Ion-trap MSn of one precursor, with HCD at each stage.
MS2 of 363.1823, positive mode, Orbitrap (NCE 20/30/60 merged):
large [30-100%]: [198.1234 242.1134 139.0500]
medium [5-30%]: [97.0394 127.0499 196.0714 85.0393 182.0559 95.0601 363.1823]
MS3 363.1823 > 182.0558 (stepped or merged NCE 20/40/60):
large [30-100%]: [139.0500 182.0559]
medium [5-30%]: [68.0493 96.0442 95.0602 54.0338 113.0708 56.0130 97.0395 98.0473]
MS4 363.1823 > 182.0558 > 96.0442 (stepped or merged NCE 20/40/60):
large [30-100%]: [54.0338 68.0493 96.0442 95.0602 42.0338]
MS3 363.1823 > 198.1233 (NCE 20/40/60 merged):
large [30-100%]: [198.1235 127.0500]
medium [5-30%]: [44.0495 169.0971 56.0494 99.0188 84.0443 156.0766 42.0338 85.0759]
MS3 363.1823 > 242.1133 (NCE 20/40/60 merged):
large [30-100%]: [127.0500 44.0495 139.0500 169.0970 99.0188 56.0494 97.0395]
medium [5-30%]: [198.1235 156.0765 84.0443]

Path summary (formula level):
C18H24FN4O3+ -(C11H16FN)-> C7H8N3O3+ -(C2H2N2O2)-> C5H6NO+
C18H24FN4O3+ -(C9H8FNO)-> C9H16N3O2+
Ion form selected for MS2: [M+H]+. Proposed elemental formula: C18H23FN4O3. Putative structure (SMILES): CCc1ccc(NC(=O)N2CCC3(C2)NC(=O)N(C(C)C)C3=O)cc1F.
